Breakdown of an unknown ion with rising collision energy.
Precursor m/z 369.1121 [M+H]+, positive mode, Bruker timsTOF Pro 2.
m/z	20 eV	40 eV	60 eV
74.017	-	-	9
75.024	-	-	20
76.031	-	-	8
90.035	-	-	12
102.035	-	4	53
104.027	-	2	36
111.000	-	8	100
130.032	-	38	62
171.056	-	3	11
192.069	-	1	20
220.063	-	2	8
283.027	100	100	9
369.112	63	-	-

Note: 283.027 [C15H8ClN2O2+] is the top peak at low CE, replaced by 111.000 [C6H4Cl+] once the energy is high.
Fragment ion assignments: 283.027 C15H8ClN2O2+, 192.069 C13H8N2+, 130.032 C8H4NO+, 111.000 C6H4Cl+, 102.035 C7H4N+, 90.035 C6H4N+, 75.024 C6H3+
Formula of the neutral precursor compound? C19H17ClN4O2
Structure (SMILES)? c1cccc(-c2nc(-c3cccc(Cl)c3)no2)c1C(=O)N1CCC(N)C1
